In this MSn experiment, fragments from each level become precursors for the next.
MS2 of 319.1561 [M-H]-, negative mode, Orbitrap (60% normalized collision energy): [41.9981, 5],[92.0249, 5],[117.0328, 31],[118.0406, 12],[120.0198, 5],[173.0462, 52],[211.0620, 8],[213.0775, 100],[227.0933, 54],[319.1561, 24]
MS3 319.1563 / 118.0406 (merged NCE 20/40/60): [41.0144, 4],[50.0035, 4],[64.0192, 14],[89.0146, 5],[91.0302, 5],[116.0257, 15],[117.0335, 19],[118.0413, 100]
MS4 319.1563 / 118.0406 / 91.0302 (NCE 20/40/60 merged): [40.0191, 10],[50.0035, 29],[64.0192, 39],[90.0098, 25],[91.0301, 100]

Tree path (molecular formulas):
C19H19N4O-, minus C13H15NO gives C6H4N3-, minus CHN gives C5H3N2-
{"formula": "C19H20N4O", "smiles": "CC1CN(C(=O)c2cnc3nc[nH]c3c2)CCC1c1ccccc1"}
